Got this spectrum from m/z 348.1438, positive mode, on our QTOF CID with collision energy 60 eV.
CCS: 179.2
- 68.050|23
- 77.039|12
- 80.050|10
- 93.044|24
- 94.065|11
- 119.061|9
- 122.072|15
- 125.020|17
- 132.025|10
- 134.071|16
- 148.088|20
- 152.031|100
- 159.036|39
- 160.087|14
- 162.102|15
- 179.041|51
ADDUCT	[M+H]+
FORMULA	C17H16F3N5
GROUPS	aniline nitrogen, nitrile, benzene ring, trifluoromethyl
SMILES	N#Cc1ccc(C(F)(F)F)c(NCc2nnc(C3CC3)n2C2CC2)c1
